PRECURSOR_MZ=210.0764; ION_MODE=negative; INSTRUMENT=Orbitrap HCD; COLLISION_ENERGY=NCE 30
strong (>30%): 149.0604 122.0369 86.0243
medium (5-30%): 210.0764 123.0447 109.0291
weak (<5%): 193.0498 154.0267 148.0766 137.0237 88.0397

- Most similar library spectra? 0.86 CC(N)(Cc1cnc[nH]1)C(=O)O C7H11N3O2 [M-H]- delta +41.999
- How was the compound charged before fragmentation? [M-H]-
- Exact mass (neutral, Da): 211.0845
- What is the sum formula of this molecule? C10H13NO4
- MS2 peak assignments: 149.0604 C9H9O2-, 123.0447 C7H7O2-, 122.0369 C7H6O2-, 109.0291 C6H5O2-, 86.0243 C3H4NO2-
- Chemical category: Phenylpropanoic acids
- So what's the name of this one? methyldopa
- SMILES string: CC(N)(Cc1ccc(O)c(O)c1)C(=O)O
